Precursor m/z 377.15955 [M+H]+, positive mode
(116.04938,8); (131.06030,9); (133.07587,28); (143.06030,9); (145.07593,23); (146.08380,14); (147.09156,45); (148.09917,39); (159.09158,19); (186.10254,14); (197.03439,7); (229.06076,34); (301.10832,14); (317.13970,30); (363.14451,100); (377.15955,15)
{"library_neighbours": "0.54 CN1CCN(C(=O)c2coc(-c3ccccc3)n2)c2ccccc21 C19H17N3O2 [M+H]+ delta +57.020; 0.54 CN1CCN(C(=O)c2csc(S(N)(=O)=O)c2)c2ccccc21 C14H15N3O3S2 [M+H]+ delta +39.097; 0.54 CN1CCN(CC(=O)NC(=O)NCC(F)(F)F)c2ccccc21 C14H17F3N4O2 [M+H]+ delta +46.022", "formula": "C21H20N4O3", "fragments": "363.14451 C20H19N4O3+, 317.13970 C19H17N4O+, 229.06076 C12H9N2O3+, 159.09158 C10H11N2+, 148.09917 C9H12N2+, 147.09156 C9H11N2+, 145.07593 C9H9N2+, 133.07587 C8H9N2+", "smiles": "COC(=O)c1cc(C(=O)N2CCN(C)c3ccccc32)n(-c2ccccc2)n1", "instrument": "Orbitrap ID-X", "collision_energy": "NCE 20/30/60 merged"}
